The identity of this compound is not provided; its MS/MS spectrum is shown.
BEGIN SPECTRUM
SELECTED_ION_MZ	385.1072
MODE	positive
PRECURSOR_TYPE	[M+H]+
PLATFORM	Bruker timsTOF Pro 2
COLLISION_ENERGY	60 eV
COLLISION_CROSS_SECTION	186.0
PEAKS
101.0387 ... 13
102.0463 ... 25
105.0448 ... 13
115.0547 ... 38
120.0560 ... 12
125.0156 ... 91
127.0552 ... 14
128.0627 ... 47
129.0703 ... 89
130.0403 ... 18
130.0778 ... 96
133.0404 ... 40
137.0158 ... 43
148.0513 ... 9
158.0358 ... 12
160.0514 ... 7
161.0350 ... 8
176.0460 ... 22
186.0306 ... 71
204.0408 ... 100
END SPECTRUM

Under [M+H]+, neutral M equals 385.1072 - 1.0073 = 384.0999 Da.
Taking C19H17ClN4O3 from the 173 candidates at 10 ppm (+2.6 ppm error, RDBE 13).
Fragment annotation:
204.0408 C9H6N3O3+, loss of C10H12ClN
186.0306 C9H4N3O2+, loss of C10H14ClNO
130.0778 C10H10+, loss of C9H8ClN4O3
129.0703 C10H9+, loss of C9H9ClN4O3
125.0156 C7H6Cl+, loss of C12H12N4O3; chlorobenzyl
Product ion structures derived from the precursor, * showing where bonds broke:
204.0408 *C(=O)c1cc(C)c2c(=O)[nH]c(O)nc2n1
186.0306 *C(=O)c1cc(C)c2c(=O)[nH]c(*)nc2n1
130.0778 *CC1(c2cccc(*)c2)CC1
129.0703 *CC1(c2cccc(*)c2)CC1
The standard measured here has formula C19H17ClN4O3 and structure Cc1cc(C(=O)NCC2(c3cccc(Cl)c3)CC2)nc2nc(O)[nH]c(=O)c12.
Isomers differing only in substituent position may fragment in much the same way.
